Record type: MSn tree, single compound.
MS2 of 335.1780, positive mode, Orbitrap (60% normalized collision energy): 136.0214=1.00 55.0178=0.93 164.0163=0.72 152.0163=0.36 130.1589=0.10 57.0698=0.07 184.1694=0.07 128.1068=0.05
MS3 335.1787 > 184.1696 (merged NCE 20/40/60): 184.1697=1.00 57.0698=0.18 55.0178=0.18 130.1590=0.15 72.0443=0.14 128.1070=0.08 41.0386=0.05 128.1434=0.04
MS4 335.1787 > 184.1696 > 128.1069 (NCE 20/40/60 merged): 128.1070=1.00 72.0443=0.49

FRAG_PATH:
C18H27N2O2S+ -(C7H5NOS)-> C11H22NO+ -(C4H8)-> C7H14NO+
Ionization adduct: [M+H]+. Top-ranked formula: C18H26N2O2S. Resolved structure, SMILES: CCCCN(CCCC)C(=O)CCn1c(=O)sc2ccccc21.
